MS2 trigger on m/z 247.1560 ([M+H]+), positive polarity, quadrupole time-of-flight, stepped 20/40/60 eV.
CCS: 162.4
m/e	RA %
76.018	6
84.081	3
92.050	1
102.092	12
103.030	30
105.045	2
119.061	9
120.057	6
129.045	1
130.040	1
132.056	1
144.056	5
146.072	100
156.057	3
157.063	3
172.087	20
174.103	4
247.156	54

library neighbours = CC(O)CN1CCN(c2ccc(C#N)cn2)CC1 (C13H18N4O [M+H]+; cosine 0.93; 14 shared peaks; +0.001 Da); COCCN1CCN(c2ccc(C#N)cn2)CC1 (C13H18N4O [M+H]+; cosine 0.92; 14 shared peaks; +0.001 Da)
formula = C13H18N4O
fragments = 172.087 C10H10N3+; 146.072 C8H8N3+; 119.061 C7H7N2+; 103.030 C6H3N2+; 102.092 C5H12NO+
smiles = N#Cc1ccnc(N2CCN(CCCO)CC2)c1
